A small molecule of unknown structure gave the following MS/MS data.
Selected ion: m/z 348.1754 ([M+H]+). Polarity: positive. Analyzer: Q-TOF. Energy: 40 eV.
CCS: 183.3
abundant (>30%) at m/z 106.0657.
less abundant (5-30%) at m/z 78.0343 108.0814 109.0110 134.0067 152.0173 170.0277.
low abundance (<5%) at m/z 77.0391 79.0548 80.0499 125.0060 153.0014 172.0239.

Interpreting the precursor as [M+H]+ gives M = 348.1754 - 1.0073, i.e. 347.1681 Da.
The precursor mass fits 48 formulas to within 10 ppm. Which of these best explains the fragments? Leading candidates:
C15H26FN3O3S +0.7 ppm, 94%
C16H30NO3PS -0.8 ppm, 93%
C18H25N3O2S +4.0 ppm, 99%
C13H26ClN7S +6.4 ppm, 93%
C13H23F2N7S -6.5 ppm, 91%
The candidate C18H25N3O2S wins on explained fragment intensity; error +4.0 ppm, RDBE 8.
Explaining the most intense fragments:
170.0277 C7H8NO2S+, loss of C11H18N2
152.0173 C7H6NOS+, loss of C11H20N2O
108.0814 C7H10N+, loss of C11H16N2O2S
106.0657 C7H8N+, loss of C11H18N2O2S
78.0343 C5H4N+, loss of C13H22N2O2S
Fragmentation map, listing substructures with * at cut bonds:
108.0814 *C(C)c1cccnc1
106.0657 *C(C)c1cccnc1
78.0343 *c1cccnc1
Matched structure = N-tert-butyl-2-({[1-(pyridin-3-yl)ethyl]amino}methyl)benzene-1-sulfonamide, C18H25N3O2S, CC(NCc1ccccc1S(=O)(=O)NC(C)(C)C)c1cccnc1
Caveat: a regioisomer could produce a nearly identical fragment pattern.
